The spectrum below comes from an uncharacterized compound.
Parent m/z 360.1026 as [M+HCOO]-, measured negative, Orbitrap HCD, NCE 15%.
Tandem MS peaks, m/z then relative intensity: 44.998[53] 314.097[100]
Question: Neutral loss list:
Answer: CH2O2 (formic acid from the adduct) to 314.097
Question: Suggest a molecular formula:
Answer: C16H17N3O2S
Question: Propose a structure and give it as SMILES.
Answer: COc1ccc(CCNc2ncnc3sccc23)cc1OC
